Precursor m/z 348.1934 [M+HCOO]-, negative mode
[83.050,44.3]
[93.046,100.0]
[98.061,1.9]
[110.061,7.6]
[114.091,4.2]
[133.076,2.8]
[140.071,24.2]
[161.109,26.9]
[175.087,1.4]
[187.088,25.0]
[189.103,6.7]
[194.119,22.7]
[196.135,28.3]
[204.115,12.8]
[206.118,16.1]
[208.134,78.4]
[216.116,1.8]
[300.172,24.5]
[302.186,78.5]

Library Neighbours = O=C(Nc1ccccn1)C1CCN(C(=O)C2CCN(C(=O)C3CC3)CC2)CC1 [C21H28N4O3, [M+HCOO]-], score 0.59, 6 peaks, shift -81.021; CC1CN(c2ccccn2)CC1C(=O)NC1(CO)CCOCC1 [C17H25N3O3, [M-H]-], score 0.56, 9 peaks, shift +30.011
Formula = C17H25N3O2
Precursor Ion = C18H26N3O4-
Fragments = 302.186 C17H24N3O2-; 208.134 C12H18NO2-; 93.046 C5H5N2-
Neutral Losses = CH2O2 (formic acid from the adduct) to 302.186
Smiles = CC1CN(c2ccccn2)CC1C(=O)NCC1(CO)CCC1
Instrument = Bruker timsTOF Pro 2
Collision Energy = 40 eV
Ccs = 189.3
